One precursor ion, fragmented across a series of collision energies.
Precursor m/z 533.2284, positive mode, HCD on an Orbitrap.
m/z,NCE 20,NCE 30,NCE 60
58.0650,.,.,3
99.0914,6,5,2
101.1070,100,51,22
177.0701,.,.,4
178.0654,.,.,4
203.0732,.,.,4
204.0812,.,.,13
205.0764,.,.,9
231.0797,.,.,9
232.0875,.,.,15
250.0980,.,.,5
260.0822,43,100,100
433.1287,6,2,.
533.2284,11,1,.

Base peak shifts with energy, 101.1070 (C5H13N2+) first, then 260.0822 (C16H10N3O+) at the top of the ramp.
ADDUCT: [M+H]+
FRAGMENTS: 260.0822 C16H10N3O+; 232.0875 C15H10N3+; 101.1070 C5H13N2+
FORMULA: C29H27F3N6O
SMILES: Cc1ccc(C(=O)Nc2ccc(CN3CCN(C)CC3)c(C(F)(F)F)c2)cc1C#Cc1cnc2[nH]ncc2c1
